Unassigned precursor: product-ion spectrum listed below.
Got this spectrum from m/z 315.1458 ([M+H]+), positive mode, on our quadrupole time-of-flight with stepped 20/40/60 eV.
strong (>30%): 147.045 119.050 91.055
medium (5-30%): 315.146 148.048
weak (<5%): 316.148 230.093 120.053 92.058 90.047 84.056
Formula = C16H18N4O3
Name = 4-(1,3-dihydro-2-benzofuran-5-carbonyl)-3-(1-methyl-1H-1,2,4-triazol-5-yl)morpholine
Smiles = Cn1ncnc1C1COCCN1C(=O)c1ccc2c(c1)COC2
